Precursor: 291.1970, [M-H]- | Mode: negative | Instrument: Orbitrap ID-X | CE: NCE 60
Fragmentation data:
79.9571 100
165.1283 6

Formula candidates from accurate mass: C11H28N6OS (-0.9 ppm), C18H28O3 (+1.5 ppm), C16H30F2S (+2.2 ppm), C15H29FO4 (-2.4 ppm); 5 CHNOPSFCl formulas within 5 ppm. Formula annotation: C18H28O3.
